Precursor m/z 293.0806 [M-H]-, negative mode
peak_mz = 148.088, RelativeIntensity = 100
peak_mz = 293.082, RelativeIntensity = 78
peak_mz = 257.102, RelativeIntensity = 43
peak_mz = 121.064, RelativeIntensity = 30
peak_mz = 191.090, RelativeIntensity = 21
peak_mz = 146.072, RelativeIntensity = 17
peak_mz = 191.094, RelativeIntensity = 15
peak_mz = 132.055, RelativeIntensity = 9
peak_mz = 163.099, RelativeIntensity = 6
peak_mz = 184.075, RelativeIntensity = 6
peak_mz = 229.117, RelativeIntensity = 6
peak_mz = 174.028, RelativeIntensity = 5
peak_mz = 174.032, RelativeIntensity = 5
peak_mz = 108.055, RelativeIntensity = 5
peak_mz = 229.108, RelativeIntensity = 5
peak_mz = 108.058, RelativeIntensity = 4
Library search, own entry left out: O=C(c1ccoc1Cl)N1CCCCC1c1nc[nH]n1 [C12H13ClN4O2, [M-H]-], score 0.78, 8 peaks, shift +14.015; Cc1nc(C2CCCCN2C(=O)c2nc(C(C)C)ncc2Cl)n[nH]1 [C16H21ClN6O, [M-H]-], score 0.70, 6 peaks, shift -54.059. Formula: C13H15ClN4O2. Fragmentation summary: 257.102 C13H13N4O2-, 148.088 C8H10N3-, 146.072 C8H8N3-. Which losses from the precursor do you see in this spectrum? ClH (hydrogen chloride) to 257.102. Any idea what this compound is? 1-(2-chlorofuran-3-carbonyl)-2-(5-methyl-1H-1,2,4-triazol-3-yl)piperidine. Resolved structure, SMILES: Cc1nc(C2CCCCN2C(=O)c2ccoc2Cl)n[nH]1. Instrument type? Bruker timsTOF Pro 2. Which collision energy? stepped 20/40/60 eV. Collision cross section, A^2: 167.6.
